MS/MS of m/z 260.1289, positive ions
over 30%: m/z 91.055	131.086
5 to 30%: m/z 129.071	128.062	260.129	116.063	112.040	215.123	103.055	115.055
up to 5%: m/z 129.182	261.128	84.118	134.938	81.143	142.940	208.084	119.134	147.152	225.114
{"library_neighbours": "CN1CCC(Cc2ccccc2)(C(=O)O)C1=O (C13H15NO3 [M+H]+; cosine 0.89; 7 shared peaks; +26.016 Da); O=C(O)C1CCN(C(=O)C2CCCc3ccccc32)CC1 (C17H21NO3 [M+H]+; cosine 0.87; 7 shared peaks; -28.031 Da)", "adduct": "[M+H]+", "candidate_formulas": "C15H17NO3 (+3.0 ppm), C10H18ClN5O (+6.3 ppm), C13H14FN5 (-6.6 ppm); 14 CHNOPSFCl formulas within 10 ppm", "formula": "C15H17NO3", "precursor_ion": "C15H18NO3+", "fragments": "131.086 C10H11+; 129.071 C10H9+; 128.062 C10H8+; 116.063 C9H8+; 91.055 C7H7+", "groups": "carboxylic acid, amide, benzene ring", "smiles": "O=C(O)C1CC1C(=O)NC1CC(c2ccccc2)C1", "instrument": "Bruker timsTOF Pro 2", "collision_energy": "20/40/60 eV combined", "ccs": "238.2"}
